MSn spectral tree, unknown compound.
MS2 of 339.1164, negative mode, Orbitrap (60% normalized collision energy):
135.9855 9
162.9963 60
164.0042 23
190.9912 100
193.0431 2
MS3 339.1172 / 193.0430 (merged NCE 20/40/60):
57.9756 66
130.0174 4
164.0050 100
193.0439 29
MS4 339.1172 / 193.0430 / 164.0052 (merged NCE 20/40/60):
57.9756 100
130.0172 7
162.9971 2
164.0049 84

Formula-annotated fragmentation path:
C19H19N2O2S-, minus C10H10O gives C9H9N2OS-, minus C2H5 gives C7H4N2OS-
Question: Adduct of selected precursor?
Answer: [M-H]-
Question: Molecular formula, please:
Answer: C19H20N2O2S
Question: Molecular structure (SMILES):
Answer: CCOc1ccc2nc(NC(=O)C(CC)c3ccccc3)sc2c1
